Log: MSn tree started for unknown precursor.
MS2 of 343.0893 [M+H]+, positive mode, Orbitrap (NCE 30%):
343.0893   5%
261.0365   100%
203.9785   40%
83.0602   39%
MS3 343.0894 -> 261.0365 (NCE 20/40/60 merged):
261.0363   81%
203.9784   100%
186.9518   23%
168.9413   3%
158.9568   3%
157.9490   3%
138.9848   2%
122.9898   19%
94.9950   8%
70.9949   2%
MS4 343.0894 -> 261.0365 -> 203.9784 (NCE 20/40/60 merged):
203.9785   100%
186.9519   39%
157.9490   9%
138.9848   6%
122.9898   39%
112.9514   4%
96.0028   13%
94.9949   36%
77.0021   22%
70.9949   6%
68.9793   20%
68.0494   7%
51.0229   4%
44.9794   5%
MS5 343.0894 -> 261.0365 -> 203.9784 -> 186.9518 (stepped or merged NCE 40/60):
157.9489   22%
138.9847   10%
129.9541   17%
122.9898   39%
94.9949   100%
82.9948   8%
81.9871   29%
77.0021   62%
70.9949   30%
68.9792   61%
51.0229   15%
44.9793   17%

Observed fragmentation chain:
C13H19N4O3S2+ -(C4H6N2)-> C9H13N2O3S2+ -(C3H7N)-> C6H6NO3S2+ -(H3N)-> C6H3O3S2+
{"formula": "C13H18N4O3S2", "smiles": "Cc1cc(S(N)(=O)=O)sc1C(=O)NCCCn1ccnc1C"}
